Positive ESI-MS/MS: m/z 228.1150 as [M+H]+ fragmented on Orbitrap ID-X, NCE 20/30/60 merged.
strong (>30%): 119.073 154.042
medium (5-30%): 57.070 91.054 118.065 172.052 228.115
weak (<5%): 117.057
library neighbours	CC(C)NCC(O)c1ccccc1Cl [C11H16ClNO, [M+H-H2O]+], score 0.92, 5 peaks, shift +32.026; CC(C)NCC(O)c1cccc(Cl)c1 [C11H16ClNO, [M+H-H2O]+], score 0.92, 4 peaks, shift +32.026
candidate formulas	C12H18ClNO (+0.1 ppm), C7H15F2N3O3 (-1.9 ppm), C8H19FNO3P (-4.1 ppm), C9H19ClFNO2 (-4.9 ppm); 6 CHNOPSFCl formulas within 5 ppm
formula	C12H18ClNO
precursor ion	C12H19ClNO+
neutral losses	C4H8 (butene) to 172.052
groups	alcohol; secondary amine; benzene ring; aryl chloride
smiles	Clc1ccccc1C(O)CNC(C)(C)C
